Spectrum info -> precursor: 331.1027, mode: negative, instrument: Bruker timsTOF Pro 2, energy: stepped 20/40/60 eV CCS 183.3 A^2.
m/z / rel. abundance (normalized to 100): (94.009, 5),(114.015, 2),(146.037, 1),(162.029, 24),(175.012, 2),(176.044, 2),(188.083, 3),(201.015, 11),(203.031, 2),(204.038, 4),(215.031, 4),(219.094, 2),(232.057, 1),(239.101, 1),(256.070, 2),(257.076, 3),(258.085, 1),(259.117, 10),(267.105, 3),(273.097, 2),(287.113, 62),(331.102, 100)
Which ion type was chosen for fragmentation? [M-H]-. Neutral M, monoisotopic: 332.1096. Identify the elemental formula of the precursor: C13H14F3N4O3-. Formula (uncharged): C13H15F3N4O3. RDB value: 7. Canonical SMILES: O=C(O)CN1CCCCC(Nc2ccc(C(F)(F)F)nn2)C1=O.
